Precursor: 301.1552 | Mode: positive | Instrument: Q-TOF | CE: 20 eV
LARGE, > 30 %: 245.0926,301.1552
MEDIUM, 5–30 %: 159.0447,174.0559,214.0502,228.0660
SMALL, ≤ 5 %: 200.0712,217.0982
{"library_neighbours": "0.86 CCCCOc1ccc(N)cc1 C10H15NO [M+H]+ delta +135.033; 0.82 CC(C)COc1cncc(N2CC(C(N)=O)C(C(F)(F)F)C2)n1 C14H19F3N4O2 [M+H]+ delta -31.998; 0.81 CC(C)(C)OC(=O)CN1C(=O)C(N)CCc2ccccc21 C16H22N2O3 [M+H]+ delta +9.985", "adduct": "[M+H-CH3OH]+", "formula": "C18H24N2O4", "precursor_ion": "C17H21N2O3+", "fragments": "245.0926 C13H13N2O3+; 228.0660 C13H10NO3+; 214.0502 C12H8NO3+; 174.0559 C10H8NO2+; 159.0447 C10H7O2+", "rdbe": "8", "smiles": "O(C)Cc1c(C(=O)N(C)CC(=O)NC(C)(C)C)oc2ccccc12"}
